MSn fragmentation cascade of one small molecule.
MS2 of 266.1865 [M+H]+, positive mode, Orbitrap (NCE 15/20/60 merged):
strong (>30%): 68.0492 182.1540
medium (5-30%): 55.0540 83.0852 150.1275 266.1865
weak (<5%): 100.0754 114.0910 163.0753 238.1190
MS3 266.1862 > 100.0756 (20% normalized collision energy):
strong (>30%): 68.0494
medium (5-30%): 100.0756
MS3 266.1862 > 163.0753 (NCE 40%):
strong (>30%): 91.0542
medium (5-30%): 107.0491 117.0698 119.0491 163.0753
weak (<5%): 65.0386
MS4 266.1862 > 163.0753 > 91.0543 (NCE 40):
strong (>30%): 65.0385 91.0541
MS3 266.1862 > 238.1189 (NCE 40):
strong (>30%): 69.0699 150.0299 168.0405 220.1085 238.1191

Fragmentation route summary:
C14H24N3O2+ -(C9H14N2O)-> C5H10NO+
What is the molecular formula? C14H23N3O2. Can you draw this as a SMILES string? COC1CC(c2nnc(C)o2)N(CC2CCCC2)C1.
